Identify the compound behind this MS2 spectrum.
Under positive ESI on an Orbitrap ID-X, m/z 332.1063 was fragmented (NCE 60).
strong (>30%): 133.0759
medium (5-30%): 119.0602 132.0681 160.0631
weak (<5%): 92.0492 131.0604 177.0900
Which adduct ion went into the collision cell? [M+H]+
Monoisotopic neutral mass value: 331.0991
Elemental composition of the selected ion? C16H18N3O3S+
For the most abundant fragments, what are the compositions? 160.0631 C9H8N2O+; 133.0759 C8H9N2+; 132.0681 C8H8N2+; 119.0602 C7H7N2+
What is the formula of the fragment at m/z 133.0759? C8H9N2+
What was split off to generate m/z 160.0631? C7H10NO2S
What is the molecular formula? C16H17N3O3S
Calc. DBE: 10
What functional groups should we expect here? amide, aniline nitrogen, sulfonamide, benzene ring
Connectivity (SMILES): Cc1ccc(S(=O)(=O)N2c3ccccc3NCC2C(N)=O)cc1
